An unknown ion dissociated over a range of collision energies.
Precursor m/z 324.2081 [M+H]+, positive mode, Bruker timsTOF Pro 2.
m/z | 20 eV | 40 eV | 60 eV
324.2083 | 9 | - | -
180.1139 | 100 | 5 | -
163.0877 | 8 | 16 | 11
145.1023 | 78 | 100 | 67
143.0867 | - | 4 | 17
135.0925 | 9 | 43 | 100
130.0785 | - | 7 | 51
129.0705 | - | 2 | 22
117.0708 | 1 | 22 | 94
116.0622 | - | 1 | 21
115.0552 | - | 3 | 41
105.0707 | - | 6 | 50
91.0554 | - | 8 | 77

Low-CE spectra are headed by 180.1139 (C9H14N3O+); high-CE spectra are headed by 135.0925 (C8H11N2+).
- Which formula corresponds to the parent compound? C20H25N3O
- Putative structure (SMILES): CC1(C)CC(NC(=O)Cc2n[nH]c3c2CCCC3)c2ccccc21
